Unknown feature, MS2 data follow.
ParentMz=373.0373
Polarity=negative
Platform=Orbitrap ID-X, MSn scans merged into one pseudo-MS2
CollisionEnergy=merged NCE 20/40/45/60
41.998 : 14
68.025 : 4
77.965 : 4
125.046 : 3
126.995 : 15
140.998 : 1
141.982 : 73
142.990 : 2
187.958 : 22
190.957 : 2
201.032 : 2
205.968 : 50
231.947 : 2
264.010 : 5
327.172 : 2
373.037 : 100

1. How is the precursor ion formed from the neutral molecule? [M-H]-
2. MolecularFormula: C13H15ClN4O5S
3. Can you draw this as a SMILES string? COCCOc1ccc(Cl)cc1S(=O)(=O)NC(=O)Cn1cncn1
